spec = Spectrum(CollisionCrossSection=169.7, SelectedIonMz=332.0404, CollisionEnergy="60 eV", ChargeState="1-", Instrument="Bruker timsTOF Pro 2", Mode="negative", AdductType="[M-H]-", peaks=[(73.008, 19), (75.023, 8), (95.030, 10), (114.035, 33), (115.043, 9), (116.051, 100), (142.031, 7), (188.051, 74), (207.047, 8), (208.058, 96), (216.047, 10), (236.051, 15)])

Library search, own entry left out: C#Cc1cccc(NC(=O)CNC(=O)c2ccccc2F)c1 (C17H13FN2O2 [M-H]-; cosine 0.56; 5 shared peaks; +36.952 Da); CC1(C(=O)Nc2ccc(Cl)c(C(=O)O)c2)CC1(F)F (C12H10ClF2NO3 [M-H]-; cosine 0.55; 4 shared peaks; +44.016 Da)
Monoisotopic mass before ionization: 333.0471
Which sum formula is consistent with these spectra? C16H12FNO4S
For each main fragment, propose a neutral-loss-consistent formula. 116.051 C8H6N-, 115.043 C8H5N-, 114.035 C8H4N-, 95.030 C6H4F-, 75.023 C6H3-, 73.008 C6H-
Detected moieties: ester, methoxy, aniline nitrogen, sulfonamide, benzene ring, aryl fluoride, alkyne
Putative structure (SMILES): c1ccc(C#C)cc1NS(=O)(=O)c1cc(F)ccc1C(=O)OC
